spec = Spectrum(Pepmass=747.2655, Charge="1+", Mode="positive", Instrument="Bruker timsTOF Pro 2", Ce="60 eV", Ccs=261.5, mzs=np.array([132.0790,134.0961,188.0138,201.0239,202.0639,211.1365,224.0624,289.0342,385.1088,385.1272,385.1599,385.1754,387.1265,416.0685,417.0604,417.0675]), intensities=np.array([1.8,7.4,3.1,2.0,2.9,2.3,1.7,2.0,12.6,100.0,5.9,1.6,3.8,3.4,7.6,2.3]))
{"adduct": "[2M+Na]+", "formula": "C20H18N4O3", "groups": "amide, benzene ring", "smiles": "O=C(NCC(=O)N1CCc2ccccc2C1)c1n[nH]c(=O)c2ccccc12", "name": "4-oxo-N-[2-oxo-2-(1,2,3,4-tetrahydroisoquinolin-2-yl)ethyl]-3,4-dihydrophthalazine-1-carboxamide"}
